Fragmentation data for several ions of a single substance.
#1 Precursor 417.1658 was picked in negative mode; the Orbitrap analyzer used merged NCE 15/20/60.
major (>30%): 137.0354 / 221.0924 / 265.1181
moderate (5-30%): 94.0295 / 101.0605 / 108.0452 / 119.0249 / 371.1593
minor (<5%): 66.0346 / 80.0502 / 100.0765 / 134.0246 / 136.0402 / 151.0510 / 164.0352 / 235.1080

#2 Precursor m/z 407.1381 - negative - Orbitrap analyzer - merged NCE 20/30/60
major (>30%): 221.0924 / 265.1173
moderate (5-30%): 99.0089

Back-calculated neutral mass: 372.1676 from 417.1658 as [M+HCOO]-; 372.1687 from 407.1381 as [M+Cl]-.
Question: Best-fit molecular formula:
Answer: C20H24N2O5
Question: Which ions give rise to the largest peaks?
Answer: from the [M+Cl]- precursor, 221.0924 C11H13N2O3-
Question: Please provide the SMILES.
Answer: CC(C)CC(=O)NCCn1cc(C(=O)O)c(=O)cc1C(O)c1ccccc1
